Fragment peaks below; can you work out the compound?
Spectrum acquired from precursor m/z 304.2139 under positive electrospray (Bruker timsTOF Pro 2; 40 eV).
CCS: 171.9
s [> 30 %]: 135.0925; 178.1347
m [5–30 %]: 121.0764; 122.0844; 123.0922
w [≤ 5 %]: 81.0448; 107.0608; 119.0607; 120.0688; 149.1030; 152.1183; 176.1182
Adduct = [M+H]+
Formula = C16H25N5O
Name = [1-(3-tert-butyl-1,2,4-oxadiazol-5-yl)ethyl]({5H,6H,7H,8H-imidazo[1,2-a]pyridin-8-yl}methyl)amine
Smiles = n1oc(C(C)NCC2CCCn3ccnc32)nc1C(C)(C)C
